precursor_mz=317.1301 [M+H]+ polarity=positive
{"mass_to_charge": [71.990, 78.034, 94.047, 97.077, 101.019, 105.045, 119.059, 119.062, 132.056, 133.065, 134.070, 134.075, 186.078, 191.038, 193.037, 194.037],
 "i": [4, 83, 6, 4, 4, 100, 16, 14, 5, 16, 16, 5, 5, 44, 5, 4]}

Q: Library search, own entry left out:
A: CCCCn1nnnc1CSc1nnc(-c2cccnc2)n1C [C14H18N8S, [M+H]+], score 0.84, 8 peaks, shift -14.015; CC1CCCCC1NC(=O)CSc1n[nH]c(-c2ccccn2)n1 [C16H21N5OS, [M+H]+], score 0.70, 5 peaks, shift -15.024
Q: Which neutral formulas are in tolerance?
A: C15H19F3N2S (+2.3 ppm), C13H16N8S (+3.0 ppm), C14H24ClF3S (-3.5 ppm), C13H26Cl2O4 (+6.4 ppm); 52 CHNOPSFCl formulas within 10 ppm
Q: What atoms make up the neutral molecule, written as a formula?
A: C13H16N8S
Q: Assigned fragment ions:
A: 194.037 C6H6N6S+, 191.038 C8H7N4S+, 78.034 C5H4N+
Q: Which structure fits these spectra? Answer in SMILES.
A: CCCn1nnnc1CSc1nnc(-c2cccnc2)n1C
Q: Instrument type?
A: Bruker timsTOF Pro 2
Q: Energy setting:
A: 60 eV
Q: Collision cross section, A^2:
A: 176.4
